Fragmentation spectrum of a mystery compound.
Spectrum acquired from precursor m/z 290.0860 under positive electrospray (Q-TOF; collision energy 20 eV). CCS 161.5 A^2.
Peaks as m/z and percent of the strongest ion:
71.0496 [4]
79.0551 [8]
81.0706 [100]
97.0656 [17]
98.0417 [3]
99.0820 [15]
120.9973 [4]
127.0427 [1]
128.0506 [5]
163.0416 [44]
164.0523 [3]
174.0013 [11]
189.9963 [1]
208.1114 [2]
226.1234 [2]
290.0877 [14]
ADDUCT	[M+H]+
PRECURSOR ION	C12H17FNO4S+
FRAGMENTS	174.0013 C9H4NOS+; 163.0416 C6H11O3S+; 128.0506 C6H7FNO+; 120.9973 C3H5O3S+; 99.0820 C6H11O+; 97.0656 C6H9O+; 81.0706 C6H9+; 71.0496 C4H7O+
FORMULA	C12H16FNO4S
SMILES	O=S(=O)(CC1CCCCO1)Nc1cc(O)cc(F)c1
